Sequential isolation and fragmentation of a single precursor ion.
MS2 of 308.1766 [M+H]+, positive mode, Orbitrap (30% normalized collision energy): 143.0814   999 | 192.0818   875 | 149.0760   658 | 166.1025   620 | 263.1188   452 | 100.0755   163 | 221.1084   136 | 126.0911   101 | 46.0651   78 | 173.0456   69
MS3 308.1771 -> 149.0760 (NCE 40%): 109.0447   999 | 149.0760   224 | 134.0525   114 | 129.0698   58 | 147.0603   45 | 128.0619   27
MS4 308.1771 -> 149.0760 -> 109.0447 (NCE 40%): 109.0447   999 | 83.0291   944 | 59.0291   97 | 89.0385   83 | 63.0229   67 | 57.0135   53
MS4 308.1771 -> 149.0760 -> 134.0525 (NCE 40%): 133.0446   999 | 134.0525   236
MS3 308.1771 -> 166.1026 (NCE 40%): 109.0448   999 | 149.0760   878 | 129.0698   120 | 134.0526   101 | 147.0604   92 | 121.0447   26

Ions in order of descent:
C16H23FN3O2+ -(C6H13N3O2)-> C10H10F+ -(C3H4)-> C7H6F+
C16H23FN3O2+ -(C6H13N3O2)-> C10H10F+ -(CH3)-> C9H7F+
C16H23FN3O2+ -(C6H10N2O2)-> C10H13FN+
- What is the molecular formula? C16H22FN3O2
- Structural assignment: CN(C)C(=O)CCNC(=O)N1CCCC1c1cccc(F)c1
